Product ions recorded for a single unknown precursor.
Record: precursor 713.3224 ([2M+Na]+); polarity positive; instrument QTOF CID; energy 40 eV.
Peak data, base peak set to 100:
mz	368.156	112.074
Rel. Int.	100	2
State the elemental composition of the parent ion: C32H44F6N6NaO4+. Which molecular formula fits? C16H22F3N3O2. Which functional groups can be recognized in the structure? alcohol, aniline nitrogen, urea, benzene ring, pyrrolidine, trifluoromethyl. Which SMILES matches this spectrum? CCC(CO)NC(=O)NC1CCN(c2ccccc2C(F)(F)F)C1.
